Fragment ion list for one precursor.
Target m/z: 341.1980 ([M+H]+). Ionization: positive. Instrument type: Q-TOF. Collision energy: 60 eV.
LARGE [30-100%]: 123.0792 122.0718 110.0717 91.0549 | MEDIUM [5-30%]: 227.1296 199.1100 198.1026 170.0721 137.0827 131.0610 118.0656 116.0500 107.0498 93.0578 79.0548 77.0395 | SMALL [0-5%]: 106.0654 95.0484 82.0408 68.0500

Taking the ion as [M+H]+, the neutral mass is 341.1980 - 1.0073 = 340.1907 Da.
Against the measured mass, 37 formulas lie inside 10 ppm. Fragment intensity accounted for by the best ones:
C19H24N4O2 +2.3 ppm, 93%
C14H25ClN8 +4.9 ppm, 90%
C12H21FN10O +6.9 ppm, 94%
Coverage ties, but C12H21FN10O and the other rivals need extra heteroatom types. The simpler C19H24N4O2 is right (+2.3 ppm; RDBE 10).
Here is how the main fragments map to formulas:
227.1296 C13H15N4+, loss of C6H10O2
137.0827 C6H9N4+, loss of C13H16O2
122.0718 C6H8N3+, loss of C13H17NO2
118.0656 C8H8N+, loss of C11H17N3O2
110.0717 C5H8N3+, loss of C14H17NO2
91.0549 C7H7+, loss of C12H18N4O2; benzyl/tropylium
79.0548 C6H7+, loss of C13H18N4O2
Structural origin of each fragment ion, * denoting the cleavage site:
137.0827 *NCc1nnc2n1CCC2
122.0718 *Cc1nnc2n1CCC2
110.0717 *c1nnc2n1CCC2
91.0549 *C(*)c1ccccc1
We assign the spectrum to 2-(cyclopentyloxy)-2-phenyl-N-({5H,6H,7H-pyrrolo[2,1-c][1,2,4]triazol-3-yl}methyl)acetamide, formula C19H24N4O2, SMILES O=C(NCc1nnc2n1CCC2)C(OC1CCCC1)c1ccccc1.
